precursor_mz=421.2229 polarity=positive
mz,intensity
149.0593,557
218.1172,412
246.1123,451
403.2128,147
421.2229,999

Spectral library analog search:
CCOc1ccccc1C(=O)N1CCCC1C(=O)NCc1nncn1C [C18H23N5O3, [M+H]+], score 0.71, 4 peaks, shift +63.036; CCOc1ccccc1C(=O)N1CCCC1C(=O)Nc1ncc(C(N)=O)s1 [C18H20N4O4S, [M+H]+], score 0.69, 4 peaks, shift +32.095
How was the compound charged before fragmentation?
[M+H]+
What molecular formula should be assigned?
C24H28N4O3
RDBE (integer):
13
Structure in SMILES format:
CCOc1ccccc1C(=O)N1CCCC1C(=O)NCc1nc2ccccc2n1CC
Instrument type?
Orbitrap ID-X
CE:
20% (normalized)
